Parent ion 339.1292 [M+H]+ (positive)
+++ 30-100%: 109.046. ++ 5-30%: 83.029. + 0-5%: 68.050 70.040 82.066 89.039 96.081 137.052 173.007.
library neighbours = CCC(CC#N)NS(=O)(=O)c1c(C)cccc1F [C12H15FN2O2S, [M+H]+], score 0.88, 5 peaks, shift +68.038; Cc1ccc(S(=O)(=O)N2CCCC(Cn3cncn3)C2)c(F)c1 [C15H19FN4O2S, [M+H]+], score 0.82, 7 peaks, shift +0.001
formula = C15H19FN4O2S
name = 1-(3-fluoro-4-methylbenzenesulfonyl)-3-[(1H-1,2,4-triazol-1-yl)methyl]piperidine
smiles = Cc1ccc(S(=O)(=O)N2CCCC(Cn3cncn3)C2)cc1F
instrument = Bruker timsTOF Pro 2
collision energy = 60 eV
ccs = 176.2
